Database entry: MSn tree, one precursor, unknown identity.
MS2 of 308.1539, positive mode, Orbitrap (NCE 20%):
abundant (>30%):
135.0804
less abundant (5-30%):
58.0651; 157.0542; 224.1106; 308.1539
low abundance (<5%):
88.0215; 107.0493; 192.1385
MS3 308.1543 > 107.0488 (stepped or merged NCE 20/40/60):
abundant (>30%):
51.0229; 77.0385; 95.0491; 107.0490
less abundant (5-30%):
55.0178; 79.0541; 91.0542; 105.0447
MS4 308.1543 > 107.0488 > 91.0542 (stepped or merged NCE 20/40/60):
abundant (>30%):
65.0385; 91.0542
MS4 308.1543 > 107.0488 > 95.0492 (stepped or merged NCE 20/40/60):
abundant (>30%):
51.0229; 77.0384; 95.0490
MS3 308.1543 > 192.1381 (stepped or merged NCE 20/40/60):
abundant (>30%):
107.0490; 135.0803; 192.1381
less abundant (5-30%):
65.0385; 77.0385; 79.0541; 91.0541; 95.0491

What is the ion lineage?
C14H22N5OS+ -(C7H15N5S)-> C7H7O+ -(O)-> C7H7+
C14H22N5OS+ -(C7H15N5S)-> C7H7O+ -(C)-> C6H7O+
C14H22N5OS+ -(C2H4N4S)-> C12H18NO+
Adduct: [M+H]+
Formula: C14H21N5OS
Name: N-(3-ethoxybenzyl)-N-{3-[(1-methyl-1H-tetraazol-5-yl)sulfanyl]propyl}amine
Smiles: CCOc1cccc(CNCCCSc2nnnn2C)c1
